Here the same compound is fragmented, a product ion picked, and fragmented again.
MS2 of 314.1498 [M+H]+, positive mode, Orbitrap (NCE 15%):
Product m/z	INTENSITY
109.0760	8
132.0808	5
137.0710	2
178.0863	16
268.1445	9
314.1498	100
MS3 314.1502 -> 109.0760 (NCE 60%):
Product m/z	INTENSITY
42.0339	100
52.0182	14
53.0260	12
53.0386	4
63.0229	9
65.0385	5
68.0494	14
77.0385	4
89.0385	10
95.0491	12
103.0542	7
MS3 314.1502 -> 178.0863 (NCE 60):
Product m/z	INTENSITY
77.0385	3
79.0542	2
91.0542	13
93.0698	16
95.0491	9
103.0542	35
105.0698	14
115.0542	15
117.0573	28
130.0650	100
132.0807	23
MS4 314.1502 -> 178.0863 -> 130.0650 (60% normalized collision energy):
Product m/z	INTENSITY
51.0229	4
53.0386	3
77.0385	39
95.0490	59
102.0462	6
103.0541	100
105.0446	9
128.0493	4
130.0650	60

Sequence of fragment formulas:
C17H20N3O3+ -(C11H11NO3)-> C6H9N2+
C17H20N3O3+ -(C7H8N2O)-> C10H12NO2+ -(CH4O2)-> C9H8N+
formula	C17H19N3O3
smiles	Cc1n[nH]c(C)c1CC(=O)N1Cc2ccccc2C(C(=O)O)C1
